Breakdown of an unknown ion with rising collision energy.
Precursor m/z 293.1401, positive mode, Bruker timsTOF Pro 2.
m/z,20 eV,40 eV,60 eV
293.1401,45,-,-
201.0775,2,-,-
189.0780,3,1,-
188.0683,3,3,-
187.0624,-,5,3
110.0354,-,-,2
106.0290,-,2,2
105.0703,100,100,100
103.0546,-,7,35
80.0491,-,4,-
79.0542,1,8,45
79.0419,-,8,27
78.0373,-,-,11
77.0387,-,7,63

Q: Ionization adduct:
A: [M+H]+
Q: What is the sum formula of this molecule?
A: C17H16N4O
Q: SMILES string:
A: Cc1ccc(Cn2nccc2NC(=O)c2cccnc2)cc1
